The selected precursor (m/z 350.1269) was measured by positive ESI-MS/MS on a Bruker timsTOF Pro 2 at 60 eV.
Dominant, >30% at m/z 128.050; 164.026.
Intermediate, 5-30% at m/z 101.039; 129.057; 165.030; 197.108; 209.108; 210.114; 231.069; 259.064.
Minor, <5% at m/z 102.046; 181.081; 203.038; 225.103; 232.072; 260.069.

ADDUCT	[M+H]+
FORMULA	C17H20ClN3O3
FRAGMENTS	231.069 C13H12ClN2+, 164.026 C9H7ClN+, 128.050 C9H6N+
SMILES	COCC1(C(N)=O)CCCN1C(=O)Cn1ccc2ccc(Cl)cc21
